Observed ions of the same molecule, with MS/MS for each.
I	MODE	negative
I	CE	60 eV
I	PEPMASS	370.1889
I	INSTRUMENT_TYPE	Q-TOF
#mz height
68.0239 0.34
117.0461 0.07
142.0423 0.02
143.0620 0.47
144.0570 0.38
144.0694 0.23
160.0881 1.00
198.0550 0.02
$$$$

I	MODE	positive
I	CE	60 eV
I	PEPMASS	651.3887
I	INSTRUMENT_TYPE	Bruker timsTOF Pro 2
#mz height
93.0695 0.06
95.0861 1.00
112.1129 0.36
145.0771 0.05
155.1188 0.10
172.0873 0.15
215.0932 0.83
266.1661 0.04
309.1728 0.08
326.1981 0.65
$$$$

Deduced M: 325.1907 from 370.1889 as [M+HCOO]-; 325.1907 from 651.3887 as [2M+H]+.
Q: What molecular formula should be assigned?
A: C18H23N5O
Q: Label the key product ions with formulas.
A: from the [M+HCOO]- precursor, 160.0881 C9H10N3-; 144.0694 C9H8N2-; 144.0570 C8H6N3-; 143.0620 C9H7N2-; 68.0239 C2H2N3-
Q: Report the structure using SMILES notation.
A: CC(NC(=O)NC(C1CC1)C1CC1)c1cccc(-n2cncn2)c1
